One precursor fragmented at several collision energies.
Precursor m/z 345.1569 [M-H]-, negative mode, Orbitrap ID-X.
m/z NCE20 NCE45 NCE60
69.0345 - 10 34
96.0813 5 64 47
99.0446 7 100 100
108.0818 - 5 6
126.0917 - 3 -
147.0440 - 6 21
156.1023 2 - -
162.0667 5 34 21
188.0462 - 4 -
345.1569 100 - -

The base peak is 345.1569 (C17H21N4O4-) when the collision energy is low and 99.0446 (C5H7O2-) when it is high.
1. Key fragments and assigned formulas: 162.0667 C8H8N3O-, 147.0440 C7H5N3O-, 99.0446 C5H7O2-, 96.0813 C6H10N-, 69.0345 C4H5O-
2. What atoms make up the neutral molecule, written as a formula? C17H22N4O4
3. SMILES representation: Cn1nc(-c2ccco2)cc1NC(=O)N1CCOC2(CCCOC2)C1
